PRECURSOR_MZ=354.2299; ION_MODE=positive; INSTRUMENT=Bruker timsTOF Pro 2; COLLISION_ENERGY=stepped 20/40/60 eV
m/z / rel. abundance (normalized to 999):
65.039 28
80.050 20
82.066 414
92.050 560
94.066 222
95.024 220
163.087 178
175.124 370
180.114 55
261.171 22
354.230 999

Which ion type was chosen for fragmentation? [M+H]+
Neutral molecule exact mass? 353.2216
Assigned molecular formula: C20H27N5O
Determine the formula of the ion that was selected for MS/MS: C20H28N5O+
What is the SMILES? O=C(NC1CCN(Cc2cccnc2)CC1)c1ccn(C2CCCC2)n1
